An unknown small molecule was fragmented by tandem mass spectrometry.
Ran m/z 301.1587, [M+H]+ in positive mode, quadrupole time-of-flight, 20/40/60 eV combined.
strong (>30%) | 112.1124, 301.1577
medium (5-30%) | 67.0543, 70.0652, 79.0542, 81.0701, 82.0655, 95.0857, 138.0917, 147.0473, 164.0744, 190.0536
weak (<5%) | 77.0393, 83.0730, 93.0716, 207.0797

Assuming [M+H]+, subtracting the adduct gives 301.1587 - 1.0073 = 300.1514 Da for the neutral.
Mass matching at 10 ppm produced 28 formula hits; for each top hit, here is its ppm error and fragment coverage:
C12H18F2N6O +1.4 ppm, 88%
C14H24N2O3S +2.2 ppm, 98%
C15H17FN6 +5.2 ppm, 83%
C8H25N6O2PS +5.6 ppm, 88%
C14H21FN2O4 +9.6 ppm, 85%
Formula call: C14H24N2O3S | +2.2 ppm | RDBE 4
Identify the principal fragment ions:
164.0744 C6H14NO2S+, loss of C8H11NO
147.0473 C6H11O2S+, loss of C8H14N2O
138.0917 C8H12NO+, loss of C6H13NO2S
112.1124 C7H14N+, loss of C7H11NO3S
95.0857 C7H11+, loss of C7H14N2O3S
82.0655 C5H8N+, loss of C9H17NO3S
81.0701 C6H9+, loss of C8H16N2O3S
79.0542 C6H7+, loss of C8H18N2O3S
67.0543 C5H7+, loss of C9H18N2O3S
Proposed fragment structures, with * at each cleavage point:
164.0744 *NCC1CCS(=O)(=O)CC1
147.0473 *CC1CCS(=O)(=O)CC1
138.0917 *C(=O)NCC1(C2CC2)CC1
112.1124 *NCC1(C2CC2)CC1
Formula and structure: C14H24N2O3S; O=C(NCC1CCS(=O)(=O)CC1)NCC1(C2CC2)CC1
